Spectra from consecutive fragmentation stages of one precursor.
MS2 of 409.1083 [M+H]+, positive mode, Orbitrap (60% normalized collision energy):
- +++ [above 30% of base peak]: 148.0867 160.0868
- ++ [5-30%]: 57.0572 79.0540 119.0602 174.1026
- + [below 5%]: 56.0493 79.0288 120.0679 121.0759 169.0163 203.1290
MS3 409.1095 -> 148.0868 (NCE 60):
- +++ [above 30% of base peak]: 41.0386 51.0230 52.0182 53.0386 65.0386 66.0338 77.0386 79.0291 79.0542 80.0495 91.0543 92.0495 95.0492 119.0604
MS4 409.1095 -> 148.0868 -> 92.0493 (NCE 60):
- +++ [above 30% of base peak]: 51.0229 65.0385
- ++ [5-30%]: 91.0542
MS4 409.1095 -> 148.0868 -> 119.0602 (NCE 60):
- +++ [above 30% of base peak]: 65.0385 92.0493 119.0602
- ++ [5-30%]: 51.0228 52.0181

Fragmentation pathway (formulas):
C18H22ClN4O3S+ -(C10H12ClNO3S)-> C8H10N3+ -(C2H4N2)-> C6H6N+
C18H22ClN4O3S+ -(C10H12ClNO3S)-> C8H10N3+ -(CH3N)-> C7H7N2+
Formula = C18H21ClN4O3S
Smiles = COc1ccc(S(=O)(=O)N(C)C2CN(c3ccc(C4CC4)nn3)C2)cc1Cl
